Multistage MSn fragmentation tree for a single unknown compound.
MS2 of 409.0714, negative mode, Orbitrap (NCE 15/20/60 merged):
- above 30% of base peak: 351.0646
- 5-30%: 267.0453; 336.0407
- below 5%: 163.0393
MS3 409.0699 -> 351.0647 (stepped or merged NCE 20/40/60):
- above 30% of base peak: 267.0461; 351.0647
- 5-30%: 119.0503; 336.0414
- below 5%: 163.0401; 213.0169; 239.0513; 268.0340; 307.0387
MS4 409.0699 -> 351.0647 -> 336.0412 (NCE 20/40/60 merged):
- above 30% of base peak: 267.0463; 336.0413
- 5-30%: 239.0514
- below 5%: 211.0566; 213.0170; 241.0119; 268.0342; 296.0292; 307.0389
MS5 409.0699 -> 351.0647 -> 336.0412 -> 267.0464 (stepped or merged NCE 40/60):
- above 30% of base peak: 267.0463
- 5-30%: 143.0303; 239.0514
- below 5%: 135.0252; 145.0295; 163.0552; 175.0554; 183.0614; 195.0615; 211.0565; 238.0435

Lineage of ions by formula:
C20H13F4O5- -(C2H2O2)-> C18H11F4O3- -(CH3)-> C17H8F4O3- -(CF3)-> C16H8FO3-
- Precursor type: [M-H]-
- Which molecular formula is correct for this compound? C20H14F4O5
- SMILES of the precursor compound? CCc1cc2c(=O)c(-c3ccc(F)cc3)c(C(F)(F)F)oc2cc1OCC(=O)O
